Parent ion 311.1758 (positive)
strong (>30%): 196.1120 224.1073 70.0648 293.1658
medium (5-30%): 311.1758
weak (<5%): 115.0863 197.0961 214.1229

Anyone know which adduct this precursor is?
[M+H]+
Formula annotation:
C19H22N2O2
Propose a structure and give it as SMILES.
O=C(NC(c1ccccc1)C(O)c1ccccc1)C1CCCN1
Instrument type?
Orbitrap ID-X
Energy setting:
15% (normalized)
